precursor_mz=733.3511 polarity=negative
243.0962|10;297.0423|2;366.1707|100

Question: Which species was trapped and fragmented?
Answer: [2M-H]-
Question: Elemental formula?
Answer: C15H25N7O2S
Question: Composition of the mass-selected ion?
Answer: C30H49N14O4S2-
Question: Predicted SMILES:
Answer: Cc1nc(S(=O)(=O)N2CCN(Cc3n[nH]c(C(C)C)n3)CC2)cn1C
Question: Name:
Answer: 1-[(1,2-dimethyl-1H-imidazol-4-yl)sulfonyl]-4-{[5-(propan-2-yl)-1H-1,2,4-triazol-3-yl]methyl}piperazine
Question: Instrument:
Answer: Bruker timsTOF Pro 2
Question: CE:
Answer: stepped 20/40/60 eV
Question: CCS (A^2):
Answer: 266.2
